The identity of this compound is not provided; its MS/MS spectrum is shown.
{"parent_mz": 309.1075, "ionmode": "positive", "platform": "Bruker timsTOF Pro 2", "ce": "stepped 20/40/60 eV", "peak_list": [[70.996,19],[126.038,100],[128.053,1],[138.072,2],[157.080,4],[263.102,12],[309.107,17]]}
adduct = [M+H]+
formula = C15H17FN2O2S
smiles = CCc1nc(CN(C)C(C(=O)O)c2ccccc2F)cs1
name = 2-{[(2-ethyl-1,3-thiazol-4-yl)methyl](methyl)amino}-2-(2-fluorophenyl)acetic acid
